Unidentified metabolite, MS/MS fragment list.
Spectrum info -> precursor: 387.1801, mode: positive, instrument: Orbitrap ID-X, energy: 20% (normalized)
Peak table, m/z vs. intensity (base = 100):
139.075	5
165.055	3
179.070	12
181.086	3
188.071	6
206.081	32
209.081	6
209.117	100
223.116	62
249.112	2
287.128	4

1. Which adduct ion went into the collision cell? [M+H]+
2. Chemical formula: C22H26O6
3. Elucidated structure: COc1cc(C=CC=O)ccc1OC(C)Cc1cc(OC)c(OC)c(OC)c1
